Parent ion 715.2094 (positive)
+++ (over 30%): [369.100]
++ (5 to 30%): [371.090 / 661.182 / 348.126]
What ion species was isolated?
[2M+Na]+
If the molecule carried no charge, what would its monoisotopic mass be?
346.1100
Give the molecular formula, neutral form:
C16H18N4O3S
Write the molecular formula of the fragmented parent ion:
C32H36N8NaO6S2+
Instrument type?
Bruker timsTOF Pro 2
CE:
20/40/60 eV combined
CCS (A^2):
240.1
